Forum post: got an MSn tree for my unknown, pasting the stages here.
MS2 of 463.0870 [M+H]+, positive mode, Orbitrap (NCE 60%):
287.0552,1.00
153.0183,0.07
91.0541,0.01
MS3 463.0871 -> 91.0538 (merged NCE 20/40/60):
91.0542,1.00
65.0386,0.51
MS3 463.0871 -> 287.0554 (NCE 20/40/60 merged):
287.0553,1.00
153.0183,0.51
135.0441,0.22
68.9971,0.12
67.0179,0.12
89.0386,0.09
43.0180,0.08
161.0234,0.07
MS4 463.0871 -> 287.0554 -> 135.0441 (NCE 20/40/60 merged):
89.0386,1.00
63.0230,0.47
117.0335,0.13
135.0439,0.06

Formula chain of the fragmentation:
C21H19O12+ -(C6H8O6)-> C15H11O6+ -(C7H4O4)-> C8H7O2+
Question: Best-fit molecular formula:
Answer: C21H18O12
Question: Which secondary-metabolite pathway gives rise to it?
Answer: Shikimates and Phenylpropanoids; Flavonoids
Question: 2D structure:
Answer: O=C(O)C1OC(Oc2cc(-c3cc(=O)c4c(O)cc(O)cc4o3)ccc2O)C(O)C(O)C1O
Question: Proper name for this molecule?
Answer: Luteolin 3'-o-glucuronide
Question: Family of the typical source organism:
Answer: Lamiaceae
